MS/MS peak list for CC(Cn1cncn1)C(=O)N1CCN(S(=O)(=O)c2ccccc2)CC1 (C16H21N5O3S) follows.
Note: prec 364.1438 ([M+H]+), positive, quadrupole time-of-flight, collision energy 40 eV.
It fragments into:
strong (>30%): 77.0388 [C6H5+] 141.0012 [C6H5O2S+] 253.0648 [C11H13N2O3S+] 295.1119 [C14H19N2O3S+]
medium (5-30%): 69.0338 [C4H5O+] 111.0556 [C5H7N2O+] 112.0633 127.0508 138.0667 [C6H8N3O+] 227.0854 [C10H15N2O2S+] 267.1164 [C13H19N2O2S+] 297.1092
